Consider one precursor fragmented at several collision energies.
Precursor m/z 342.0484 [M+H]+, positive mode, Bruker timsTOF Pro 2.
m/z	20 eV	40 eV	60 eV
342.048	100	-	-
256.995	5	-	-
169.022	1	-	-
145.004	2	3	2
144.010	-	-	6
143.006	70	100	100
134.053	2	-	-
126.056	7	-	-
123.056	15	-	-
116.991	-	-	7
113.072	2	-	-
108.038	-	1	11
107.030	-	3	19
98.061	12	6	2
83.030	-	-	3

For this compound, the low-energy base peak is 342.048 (C14H14ClFN3O2S+) and the high-energy base peak is 143.006 (C7H5ClF+).
Which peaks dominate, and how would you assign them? 143.006 C7H5ClF+, 108.038 C7H5F+, 107.030 C7H4F+, 98.061 C5H8NO+
Formula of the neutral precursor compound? C14H13ClFN3O2S
Proper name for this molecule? 1-[(5-{[(5-chloro-2-fluorophenyl)methyl]sulfanyl}-1,3,4-oxadiazol-2-yl)methyl]pyrrolidin-2-one
Can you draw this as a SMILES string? O=C1CCCN1Cc1nnc(SCc2cc(Cl)ccc2F)o1
